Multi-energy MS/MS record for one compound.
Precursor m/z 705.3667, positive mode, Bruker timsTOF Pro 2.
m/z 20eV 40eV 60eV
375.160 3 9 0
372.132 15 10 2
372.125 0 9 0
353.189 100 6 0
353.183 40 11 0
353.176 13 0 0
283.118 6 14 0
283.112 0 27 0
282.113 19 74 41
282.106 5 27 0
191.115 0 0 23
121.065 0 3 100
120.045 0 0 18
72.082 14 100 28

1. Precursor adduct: [2M+H]+
2. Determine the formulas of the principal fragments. 282.113 C17H16NO3+; 121.065 C8H9O+; 120.045 C7H6NO+; 72.082 C4H10N+
3. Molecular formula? C21H24N2O3
4. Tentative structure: O(C)c1ccc(CCC(=O)Nc2ccccc2C(=O)N2CCCC2)cc1
5. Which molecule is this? 3-(4-methoxyphenyl)-N-[2-(pyrrolidine-1-carbonyl)phenyl]propanamide
